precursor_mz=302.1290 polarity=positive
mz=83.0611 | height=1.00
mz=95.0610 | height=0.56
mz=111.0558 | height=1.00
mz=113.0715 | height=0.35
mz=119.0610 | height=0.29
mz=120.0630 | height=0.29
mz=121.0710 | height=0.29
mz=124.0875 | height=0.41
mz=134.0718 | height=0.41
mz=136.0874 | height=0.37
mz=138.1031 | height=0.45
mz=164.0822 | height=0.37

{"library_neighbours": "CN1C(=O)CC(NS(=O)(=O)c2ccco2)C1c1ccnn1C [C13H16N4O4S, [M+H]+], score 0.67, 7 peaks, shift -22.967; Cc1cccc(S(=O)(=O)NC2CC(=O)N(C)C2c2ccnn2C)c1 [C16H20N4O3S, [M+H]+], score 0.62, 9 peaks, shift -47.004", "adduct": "[M+H]+", "formula": "C11H19N5O3S", "fragments": "164.0822 C8H10N3O+, 138.1031 C7H12N3+, 136.0874 C7H10N3+, 134.0718 C7H8N3+, 124.0875 C6H10N3+, 111.0558 C5H7N2O+, 95.0610 C5H7N2+, 83.0611 C4H7N2+", "smiles": "CCNS(=O)(=O)NC1CC(=O)N(C)C1c1ccnn1C", "instrument": "Bruker timsTOF Pro 2", "collision_energy": "40 eV", "ccs": "169.1"}
